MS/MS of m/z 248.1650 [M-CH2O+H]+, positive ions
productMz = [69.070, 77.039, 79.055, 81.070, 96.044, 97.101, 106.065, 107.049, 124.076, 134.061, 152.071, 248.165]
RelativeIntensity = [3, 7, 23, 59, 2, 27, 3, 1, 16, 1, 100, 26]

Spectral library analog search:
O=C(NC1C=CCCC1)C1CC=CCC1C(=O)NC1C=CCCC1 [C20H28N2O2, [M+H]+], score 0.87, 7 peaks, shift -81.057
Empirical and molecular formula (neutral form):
C16H23NO3
Precursor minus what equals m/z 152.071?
C7H12
Q: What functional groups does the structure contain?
amide, methoxy, benzene ring
Deduced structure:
CCC(=O)NCc1ccc(OC)cc1OC1CCCC1
Instrument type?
Bruker timsTOF Pro 2
Energy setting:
20/40/60 eV combined
CCS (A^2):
161.1
